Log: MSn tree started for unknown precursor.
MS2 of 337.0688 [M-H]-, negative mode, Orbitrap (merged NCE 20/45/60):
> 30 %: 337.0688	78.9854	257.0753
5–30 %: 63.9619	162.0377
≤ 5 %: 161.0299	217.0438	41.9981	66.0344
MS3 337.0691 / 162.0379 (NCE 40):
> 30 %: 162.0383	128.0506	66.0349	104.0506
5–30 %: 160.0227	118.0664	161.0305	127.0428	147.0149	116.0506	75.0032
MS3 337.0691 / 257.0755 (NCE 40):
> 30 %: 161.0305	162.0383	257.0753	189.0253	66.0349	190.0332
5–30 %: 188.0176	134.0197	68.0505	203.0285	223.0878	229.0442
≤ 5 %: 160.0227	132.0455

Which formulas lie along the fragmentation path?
C15H17N2O3S2-, minus C6H9NO3S gives C9H8NS-
C15H17N2O3S2-, minus CH4O2S gives C14H13N2OS-
What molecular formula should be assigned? C15H18N2O3S2
Output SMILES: Cc1ccc(-c2c[nH]cc2C(=O)N2CCC(S(C)(=O)=O)C2)s1
